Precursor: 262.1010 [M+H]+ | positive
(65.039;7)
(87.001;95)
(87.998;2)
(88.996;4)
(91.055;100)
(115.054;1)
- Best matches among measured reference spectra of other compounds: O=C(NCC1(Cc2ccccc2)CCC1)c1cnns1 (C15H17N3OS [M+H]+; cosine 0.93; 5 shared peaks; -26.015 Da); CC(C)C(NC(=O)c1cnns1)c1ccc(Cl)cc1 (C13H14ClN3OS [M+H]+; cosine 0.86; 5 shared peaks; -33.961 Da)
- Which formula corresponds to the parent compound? C13H15N3OS
- Exercise: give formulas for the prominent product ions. 91.055 C7H7+, 87.001 C2H3N2S+
- What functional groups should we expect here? amide; benzene ring
- 2D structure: CCCC(NC(=O)c1cnns1)c1ccccc1
- State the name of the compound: N-(1-phenylbutyl)-1,2,3-thiadiazole-5-carboxamide
- Which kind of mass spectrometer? Bruker timsTOF Pro 2
- Which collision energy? 60 eV
- CCS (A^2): 165.2
